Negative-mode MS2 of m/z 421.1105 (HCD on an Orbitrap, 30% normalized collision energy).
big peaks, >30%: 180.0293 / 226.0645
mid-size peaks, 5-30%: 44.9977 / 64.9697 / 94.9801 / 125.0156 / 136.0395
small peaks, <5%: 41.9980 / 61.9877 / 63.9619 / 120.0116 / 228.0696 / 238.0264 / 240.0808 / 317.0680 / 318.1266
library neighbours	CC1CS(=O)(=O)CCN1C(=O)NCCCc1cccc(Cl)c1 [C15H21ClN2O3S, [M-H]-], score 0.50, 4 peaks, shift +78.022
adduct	[M-H]-
candidate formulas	C19H23ClN4O3S (-0.4 ppm), C16H18N6O8 (-2.0 ppm), C16H20F6O6 (+3.2 ppm), C16H21ClF6N2O2 (-4.3 ppm); 117 CHNOPSFCl formulas within 5 ppm
formula	C19H23ClN4O3S
fragments	64.9697 HO2S-; 63.9619 O2S-; 41.9980 CNO-
diagnostic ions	41.9980 = cyanate
smiles	O=C(Cc1ccccc1Cl)NCCS(=O)(=O)N1CCN(c2ccccn2)CC1
